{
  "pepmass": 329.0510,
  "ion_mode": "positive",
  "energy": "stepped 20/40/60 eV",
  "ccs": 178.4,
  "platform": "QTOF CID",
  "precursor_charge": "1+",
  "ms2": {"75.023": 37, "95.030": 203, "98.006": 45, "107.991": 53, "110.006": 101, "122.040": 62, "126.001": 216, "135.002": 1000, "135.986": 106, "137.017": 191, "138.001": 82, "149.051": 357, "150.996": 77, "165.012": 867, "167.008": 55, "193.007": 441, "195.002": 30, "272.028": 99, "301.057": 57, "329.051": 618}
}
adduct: [M+H]+
neutral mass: 328.0430
fragments: 301.057 C14H10FN4OS+; 165.012 C7H5N2OS+; 150.996 C6H3N2OS+; 149.051 C8H6FN2+; 135.986 C6H2NOS+; 135.002 C6H3N2S+; 95.030 C6H4F+; 75.023 C6H3+
formula: C15H9FN4O2S
rdbe: 13
groups: benzene ring; thiophene; pyrimidine; aryl fluoride
smiles: O=c1c2ccsc2ncn1Cc1nc(-c2ccc(F)cc2)no1
